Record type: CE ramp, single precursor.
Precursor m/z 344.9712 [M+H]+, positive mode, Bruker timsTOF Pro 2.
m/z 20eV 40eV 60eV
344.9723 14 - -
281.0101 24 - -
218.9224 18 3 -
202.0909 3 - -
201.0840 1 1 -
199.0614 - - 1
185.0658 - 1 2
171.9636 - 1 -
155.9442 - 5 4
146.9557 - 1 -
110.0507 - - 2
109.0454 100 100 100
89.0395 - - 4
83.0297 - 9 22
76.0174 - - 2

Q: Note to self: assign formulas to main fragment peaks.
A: 218.9224 C5H4BrN2OS+, 109.0454 C7H6F+
Q: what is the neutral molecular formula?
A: C12H10BrFN2O2S
Q: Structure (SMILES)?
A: O=S(=O)(Cc1cccc(F)c1)Nc1ccc(Br)cn1
